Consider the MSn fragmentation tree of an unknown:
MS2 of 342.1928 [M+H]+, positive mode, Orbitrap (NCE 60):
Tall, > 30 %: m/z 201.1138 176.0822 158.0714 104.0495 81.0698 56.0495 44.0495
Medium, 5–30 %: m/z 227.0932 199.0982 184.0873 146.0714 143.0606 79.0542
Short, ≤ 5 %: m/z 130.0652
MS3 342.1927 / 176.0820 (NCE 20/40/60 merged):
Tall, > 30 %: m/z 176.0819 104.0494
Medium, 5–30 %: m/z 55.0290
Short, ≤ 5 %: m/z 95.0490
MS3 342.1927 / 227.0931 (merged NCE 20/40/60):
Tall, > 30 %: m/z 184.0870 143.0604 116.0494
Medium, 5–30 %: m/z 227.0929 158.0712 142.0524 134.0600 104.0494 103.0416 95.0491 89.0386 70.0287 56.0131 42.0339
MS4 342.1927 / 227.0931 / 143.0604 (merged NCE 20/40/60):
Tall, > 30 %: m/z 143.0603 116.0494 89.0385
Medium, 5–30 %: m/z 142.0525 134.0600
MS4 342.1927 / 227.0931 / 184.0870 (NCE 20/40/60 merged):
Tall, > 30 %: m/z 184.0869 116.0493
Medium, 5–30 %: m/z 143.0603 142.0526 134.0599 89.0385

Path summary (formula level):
C18H24N5O2+, minus C6H13NO gives C12H11N4O+, minus C3H4N2O gives C9H7N2+
C18H24N5O2+, minus C6H13NO gives C12H11N4O+, minus CHNO gives C11H10N3+
Question: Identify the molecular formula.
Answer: C18H23N5O2
Question: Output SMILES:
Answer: c1(-c2ccccc2)nnc2n1CCN(C(=O)NC1CCC(O)CC1)C2
